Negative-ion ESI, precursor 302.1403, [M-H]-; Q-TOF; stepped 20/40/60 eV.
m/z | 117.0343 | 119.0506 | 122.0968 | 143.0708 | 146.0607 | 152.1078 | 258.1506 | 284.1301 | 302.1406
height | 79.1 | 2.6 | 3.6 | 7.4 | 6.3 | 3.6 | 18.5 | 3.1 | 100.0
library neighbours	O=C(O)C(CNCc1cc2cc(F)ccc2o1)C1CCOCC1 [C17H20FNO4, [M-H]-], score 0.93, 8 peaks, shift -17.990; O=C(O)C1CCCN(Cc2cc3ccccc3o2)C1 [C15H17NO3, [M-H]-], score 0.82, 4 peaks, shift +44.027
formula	C17H21NO4
precursor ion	C17H20NO4-
fragments	284.1301 C17H18NO3-, 258.1506 C16H20NO2-, 152.1078 C9H14NO-, 146.0607 C9H8NO-, 143.0708 C7H11O3-, 122.0968 C8H12N-, 117.0343 C8H5O-
smiles	C1CC(C(CNCc2cc3ccccc3o2)C(=O)O)CCO1
